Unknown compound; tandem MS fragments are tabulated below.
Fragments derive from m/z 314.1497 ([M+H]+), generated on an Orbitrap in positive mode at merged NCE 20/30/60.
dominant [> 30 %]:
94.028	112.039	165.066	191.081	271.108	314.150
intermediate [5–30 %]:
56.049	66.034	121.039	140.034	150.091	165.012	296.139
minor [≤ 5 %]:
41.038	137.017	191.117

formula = C17H19N3O3
smiles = COc1cccc(N2CCN(C(=O)c3cccc(=O)[nH]3)CC2)c1
